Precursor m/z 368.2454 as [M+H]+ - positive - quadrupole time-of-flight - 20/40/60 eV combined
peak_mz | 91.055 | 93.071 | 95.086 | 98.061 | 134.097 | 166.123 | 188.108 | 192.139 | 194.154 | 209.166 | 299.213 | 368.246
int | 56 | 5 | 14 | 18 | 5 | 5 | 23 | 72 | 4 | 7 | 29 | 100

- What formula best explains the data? C21H29N5O
- What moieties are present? amide; tertiary amine; benzene ring; piperazine
- Annotation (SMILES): c1cccc(CN2CCN(C(=O)CCn3ccnn3)CC23CCCCC3)c1
- Any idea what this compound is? 1-{1-benzyl-1,4-diazaspiro[5.5]undecan-4-yl}-3-(1H-1,2,3-triazol-1-yl)propan-1-one
